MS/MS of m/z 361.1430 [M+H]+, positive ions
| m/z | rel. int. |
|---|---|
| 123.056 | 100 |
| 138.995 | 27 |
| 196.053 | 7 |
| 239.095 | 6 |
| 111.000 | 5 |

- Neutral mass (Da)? 360.1353
- Which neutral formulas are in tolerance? C15H30ClFO2S2 (-0.7 ppm), C18H21ClN4O2 (+1.2 ppm), C15H25Cl2F3N2 (+2.9 ppm), C12H22F2N2O8 (+3.6 ppm); 92 CHNOPSFCl formulas within 10 ppm
- MolecularFormula: C18H21ClN4O2
- Translate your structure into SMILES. Cc1[nH]nc(C(=O)N2CCCN(C(=O)c3cccc(Cl)c3)CC2)c1C
- Title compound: 1-(3-chlorobenzoyl)-4-(4,5-dimethyl-1H-pyrazole-3-carbonyl)-1,4-diazepane
- MS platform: Bruker timsTOF Pro 2
- Which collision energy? 40 eV
- CCS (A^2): 186.7
